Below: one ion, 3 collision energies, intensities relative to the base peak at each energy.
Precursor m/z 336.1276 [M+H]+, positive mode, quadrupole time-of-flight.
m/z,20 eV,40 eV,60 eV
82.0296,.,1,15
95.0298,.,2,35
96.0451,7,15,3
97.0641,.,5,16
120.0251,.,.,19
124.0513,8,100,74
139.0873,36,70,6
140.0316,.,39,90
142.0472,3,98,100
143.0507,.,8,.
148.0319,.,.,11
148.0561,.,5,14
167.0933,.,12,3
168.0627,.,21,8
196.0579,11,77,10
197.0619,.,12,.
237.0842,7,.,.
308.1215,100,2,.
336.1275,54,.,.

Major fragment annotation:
196.0579 C10H8F2NO+; 168.0627 C9H8F2N+; 148.0561 C9H7FN+; 142.0472 C7H6F2N+; 140.0316 C7H4F2N+
Determine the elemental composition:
C15H15F2N5O2
Connectivity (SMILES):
c1(CC(=O)NC2CCN(c3c(F)cccc3F)C2=O)cnnn1C
